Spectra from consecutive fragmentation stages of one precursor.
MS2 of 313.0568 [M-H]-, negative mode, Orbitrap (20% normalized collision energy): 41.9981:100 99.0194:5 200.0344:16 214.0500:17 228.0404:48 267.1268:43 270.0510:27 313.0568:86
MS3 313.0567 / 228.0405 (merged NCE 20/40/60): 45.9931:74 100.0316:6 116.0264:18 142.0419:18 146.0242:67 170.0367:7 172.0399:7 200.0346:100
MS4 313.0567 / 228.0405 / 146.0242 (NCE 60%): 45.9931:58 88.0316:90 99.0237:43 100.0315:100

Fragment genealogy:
C14H9N4O5-, minus C3H3NO2 gives C11H6N3O3-
Which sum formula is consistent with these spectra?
C14H10N4O5
Candidate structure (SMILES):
C1(=O)NC(=O)CN1N=Cc1ccc(-c2ccc([N+](=O)[O-])cc2)o1
Name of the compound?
dantrolene
